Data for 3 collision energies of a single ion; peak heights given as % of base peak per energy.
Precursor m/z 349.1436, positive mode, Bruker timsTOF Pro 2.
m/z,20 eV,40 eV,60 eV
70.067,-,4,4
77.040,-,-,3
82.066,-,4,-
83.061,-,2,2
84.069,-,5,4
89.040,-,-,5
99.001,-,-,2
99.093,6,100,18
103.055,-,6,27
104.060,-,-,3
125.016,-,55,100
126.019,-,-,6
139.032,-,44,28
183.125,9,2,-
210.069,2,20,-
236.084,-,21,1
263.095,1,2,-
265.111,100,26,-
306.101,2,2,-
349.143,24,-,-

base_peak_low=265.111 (C14H18ClN2O+); base_peak_high=125.016 (C7H6Cl+)
adduct: [M+H]+
formula: C17H21ClN4O2
smiles: Cc1nc(CN2CCN(C(=O)CCc3ccc(Cl)cc3)CC2)no1
name: 3-(4-chlorophenyl)-1-{4-[(5-methyl-1,2,4-oxadiazol-3-yl)methyl]piperazin-1-yl}propan-1-one
